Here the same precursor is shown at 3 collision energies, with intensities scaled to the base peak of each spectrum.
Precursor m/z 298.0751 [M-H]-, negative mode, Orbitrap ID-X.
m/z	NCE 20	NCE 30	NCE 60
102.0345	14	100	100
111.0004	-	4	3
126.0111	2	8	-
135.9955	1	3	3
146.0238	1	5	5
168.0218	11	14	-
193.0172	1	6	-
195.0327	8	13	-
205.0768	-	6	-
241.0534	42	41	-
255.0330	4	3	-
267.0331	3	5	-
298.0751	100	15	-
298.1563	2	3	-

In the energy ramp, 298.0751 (C16H13ClN3O-) starts as the base peak and 102.0345 (C7H4N-) ends as it.
Formula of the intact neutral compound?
C16H14ClN3O
Annotation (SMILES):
CNC(=O)c1cc(Cl)ccc1NCc1ccc(C#N)cc1
